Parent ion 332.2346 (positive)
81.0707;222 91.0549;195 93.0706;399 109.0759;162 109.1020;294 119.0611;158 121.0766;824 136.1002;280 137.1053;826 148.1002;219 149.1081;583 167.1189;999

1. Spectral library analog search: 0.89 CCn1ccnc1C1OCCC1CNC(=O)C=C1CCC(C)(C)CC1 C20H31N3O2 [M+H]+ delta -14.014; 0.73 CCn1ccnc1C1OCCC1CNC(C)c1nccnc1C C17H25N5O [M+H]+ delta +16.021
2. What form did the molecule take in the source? [M+H]+
3. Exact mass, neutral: 331.2260
4. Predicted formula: C19H29N3O2
5. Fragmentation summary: 167.1189 C9H15N2O+, 149.1081 C9H13N2+, 148.1002 C9H12N2+, 136.1002 C8H12N2+, 121.0766 C7H9N2+, 109.1020 C8H13+, 93.0706 C7H9+, 81.0707 C6H9+
6. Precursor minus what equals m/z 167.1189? C10H15NO
7. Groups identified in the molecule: amide; imidazole
8. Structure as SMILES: CCn1ccnc1C1OCCC1CNC(=O)C=C1CCC(C)CC1
9. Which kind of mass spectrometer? Bruker timsTOF Pro 2
10. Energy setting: 60 eV
11. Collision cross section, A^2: 185.5
